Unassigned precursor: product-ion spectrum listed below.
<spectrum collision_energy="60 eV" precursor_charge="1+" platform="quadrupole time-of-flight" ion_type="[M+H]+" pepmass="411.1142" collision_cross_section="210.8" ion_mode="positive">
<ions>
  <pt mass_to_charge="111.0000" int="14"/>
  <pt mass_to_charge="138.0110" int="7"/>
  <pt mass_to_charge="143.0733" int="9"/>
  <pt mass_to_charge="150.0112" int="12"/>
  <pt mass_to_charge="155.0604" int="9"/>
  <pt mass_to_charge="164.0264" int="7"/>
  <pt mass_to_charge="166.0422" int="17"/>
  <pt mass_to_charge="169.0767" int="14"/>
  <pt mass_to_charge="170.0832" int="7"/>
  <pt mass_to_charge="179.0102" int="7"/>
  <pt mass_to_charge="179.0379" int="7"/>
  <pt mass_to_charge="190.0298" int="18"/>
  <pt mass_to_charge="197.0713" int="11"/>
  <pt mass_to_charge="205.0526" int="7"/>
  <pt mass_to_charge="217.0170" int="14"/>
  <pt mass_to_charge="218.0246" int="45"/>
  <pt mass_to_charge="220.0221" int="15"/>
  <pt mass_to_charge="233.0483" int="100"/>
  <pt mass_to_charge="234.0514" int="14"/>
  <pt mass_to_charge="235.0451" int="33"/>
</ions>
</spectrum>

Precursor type [M+H]+; M(neutral) = 411.1142 - 1.0073 = 410.1069 Da.
Elemental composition C20H16ClFN6O (+2.7 ppm, RDBE 15), picked from 224 formulas within 10 ppm.
Subformula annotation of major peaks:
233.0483 C12H10ClN2O+, loss of C8H7FN4
217.0170 C11H6ClN2O+, loss of C9H11FN4
205.0526 C11H10ClN2+, loss of C9H7FN4O
155.0604 C10H7N2+, loss of C10H10ClFN4O
111.0000 C6H4Cl+, loss of C14H13FN6O
Each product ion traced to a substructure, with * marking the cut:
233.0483 *C(=O)c1cnn(-c2cccc(Cl)c2)c1CC
217.0170 *Cc1c(C(*)=O)cnn1-c1cccc(Cl)c1
205.0526 *c1cnn(-c2cccc(Cl)c2)c1CC
111.0000 *c1cccc(Cl)c1
Match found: C20H16ClFN6O / CCc1c(C(=O)Nc2cc(-c3nc[nH]n3)ccc2F)cnn1-c1cccc(Cl)c1
